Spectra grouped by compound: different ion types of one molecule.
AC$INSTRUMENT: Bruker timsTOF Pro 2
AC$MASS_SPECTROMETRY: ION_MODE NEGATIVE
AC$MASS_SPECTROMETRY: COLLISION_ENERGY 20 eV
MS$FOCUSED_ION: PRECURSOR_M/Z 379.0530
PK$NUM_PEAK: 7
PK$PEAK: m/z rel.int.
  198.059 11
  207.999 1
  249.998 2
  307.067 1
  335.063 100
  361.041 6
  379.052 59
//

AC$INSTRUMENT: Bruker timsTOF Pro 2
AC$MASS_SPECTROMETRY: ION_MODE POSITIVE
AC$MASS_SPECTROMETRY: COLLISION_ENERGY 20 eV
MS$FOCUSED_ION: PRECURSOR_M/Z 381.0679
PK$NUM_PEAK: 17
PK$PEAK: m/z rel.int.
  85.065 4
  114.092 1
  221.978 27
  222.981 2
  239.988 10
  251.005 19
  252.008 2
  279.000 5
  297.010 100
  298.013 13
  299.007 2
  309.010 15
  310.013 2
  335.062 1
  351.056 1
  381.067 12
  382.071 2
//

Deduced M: 380.0603 from 379.0530 as [M-H]-; 380.0606 from 381.0679 as [M+H]+.
formula	C17H17ClN2O4S
fragments	from the [M+H]+ precursor, 309.010 C13H10ClN2O3S+, 297.010 C12H10ClN2O3S+, 279.000 C12H8ClN2O2S+, 251.005 C11H8ClN2OS+, 221.978 C10H5ClNOS+
smiles	O=C(O)CN(C(=O)c1csc(-c2ccc(Cl)cc2)n1)C1CCOCC1
name	2-{1-[2-(4-chlorophenyl)-1,3-thiazol-4-yl]-N-(oxan-4-yl)formamido}acetic acid
